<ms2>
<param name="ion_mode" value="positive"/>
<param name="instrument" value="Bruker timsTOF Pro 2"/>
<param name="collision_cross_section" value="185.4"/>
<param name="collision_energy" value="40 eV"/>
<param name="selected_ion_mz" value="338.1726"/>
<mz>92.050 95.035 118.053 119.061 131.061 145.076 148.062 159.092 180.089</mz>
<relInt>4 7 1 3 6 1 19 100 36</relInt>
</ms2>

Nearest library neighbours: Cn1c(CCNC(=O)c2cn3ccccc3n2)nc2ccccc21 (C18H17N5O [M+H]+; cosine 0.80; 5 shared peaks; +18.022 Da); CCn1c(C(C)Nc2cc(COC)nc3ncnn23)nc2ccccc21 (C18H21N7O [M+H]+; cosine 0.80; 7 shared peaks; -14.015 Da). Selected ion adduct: [M+H]+. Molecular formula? C17H19N7O. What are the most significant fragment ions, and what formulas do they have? 180.089 C7H10N5O+, 159.092 C10H11N2+, 148.062 C6H6N5+, 131.061 C8H7N2+. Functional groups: methoxy, benzene ring, imidazole, pyrimidine. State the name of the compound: N-[1-(1H-1,3-benzodiazol-2-yl)propyl]-5-(methoxymethyl)-[1,2,4]triazolo[1,5-a]pyrimidin-7-amine. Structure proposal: CCC(Nc1cc(COC)nc2ncnn12)c1nc2ccccc2[nH]1.
